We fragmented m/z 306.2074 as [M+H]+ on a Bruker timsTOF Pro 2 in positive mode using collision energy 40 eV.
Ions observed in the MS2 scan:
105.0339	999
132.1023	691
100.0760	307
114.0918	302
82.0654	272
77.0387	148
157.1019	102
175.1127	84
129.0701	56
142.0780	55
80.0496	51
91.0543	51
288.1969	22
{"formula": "C18H27NO3", "fragments": "175.1127 C12H15O+; 157.1019 C12H13+; 132.1023 C6H14NO2+; 129.0701 C10H9+; 114.0918 C6H12NO+; 100.0760 C5H10NO+; 82.0654 C5H8N+; 77.0387 C6H5+", "diagnostic_ions": "77.0387 = phenyl", "rdbe": "6", "smiles": "COC1CC(CO)N(C(=O)CCC(C)(C)c2ccccc2)C1"}
